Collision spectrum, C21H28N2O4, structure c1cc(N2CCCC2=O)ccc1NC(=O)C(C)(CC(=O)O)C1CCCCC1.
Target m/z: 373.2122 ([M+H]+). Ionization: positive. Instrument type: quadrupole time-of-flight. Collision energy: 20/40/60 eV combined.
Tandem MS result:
big peaks (above 30% of base peak):
175.087 [C10H11N2O+], 177.103 [C10H13N2O+], 327.208 [C20H27N2O2+], 355.202 [C21H27N2O3+]
mid-size peaks (5-30%):
109.102 [C8H13+], 203.082 [C11H11N2O2+], 219.114 [C12H15N2O2+], 373.213 [C21H29N2O4+]
small peaks (below 5%):
81.071 [C6H9+], 107.061 [C6H7N2+], 121.077 [C7H9N2+], 132.082 [C9H10N+], 133.101 [C10H13+]
Collision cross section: 198.6
